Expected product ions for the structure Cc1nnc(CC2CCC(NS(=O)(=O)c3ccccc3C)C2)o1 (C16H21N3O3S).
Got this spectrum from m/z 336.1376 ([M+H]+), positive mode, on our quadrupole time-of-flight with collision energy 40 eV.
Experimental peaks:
| m/z | rel. int. | ion |
|---|---|---|
| 67.0553 | 4 | C5H7+ |
| 81.0701 | 4 | C6H9+ |
| 82.0656 | 2 | C5H8N+ |
| 91.0548 | 31 | C7H7+ |
| 99.0556 | 79 | C4H7N2O+ |
| 123.0925 | 5 | C7H11N2+ |
| 150.0666 | 3 | C7H8N3O+ |
| 155.0166 | 4 | C7H7O2S+ |
| 164.1186 | 4 | C9H14N3+ |
| 165.1025 | 100 | C9H13N2O+ |
| 179.1062 | 2 |  |
